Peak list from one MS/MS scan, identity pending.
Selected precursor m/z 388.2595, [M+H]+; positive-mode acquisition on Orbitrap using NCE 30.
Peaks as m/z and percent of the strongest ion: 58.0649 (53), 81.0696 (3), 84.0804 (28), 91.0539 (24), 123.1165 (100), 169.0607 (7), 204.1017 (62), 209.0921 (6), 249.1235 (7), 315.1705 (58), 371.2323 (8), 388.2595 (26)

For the [M+H]+ case the neutral comes to 388.2595 - 1.0073 = 387.2522 Da.
Candidate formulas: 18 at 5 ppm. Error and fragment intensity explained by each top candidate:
C22H33N3O3 +0.1 ppm, 100%
C20H35F2N3S +0.6 ppm, 83%
C15H33N9OS -1.7 ppm, 100%
C17H34ClN7O +2.3 ppm, 95%
C20H38NO4P -4.2 ppm, 75%
Fragment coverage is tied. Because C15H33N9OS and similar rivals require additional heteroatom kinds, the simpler C22H33N3O3 is chosen (+0.1 ppm; RDBE 8).
Diagnostic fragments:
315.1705 C18H23N2O3+, loss of C4H11N
204.1017 C12H14NO2+, loss of C10H20N2O
123.1165 C9H15+, loss of C13H19N3O3
84.0804 C5H10N+, loss of C17H24N2O3; tetrahydropyridinium (piperidine type)
58.0649 C3H8N+, loss of C19H26N2O3
Interpreted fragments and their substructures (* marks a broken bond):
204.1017 *C1C(C)OCC(=O)N1Cc1ccccc1
The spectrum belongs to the C22H33N3O3 compound CC1OCC(=O)N(Cc2ccccc2)C1C(=O)NC1CC(C)(C)NC(C)(C)C1.
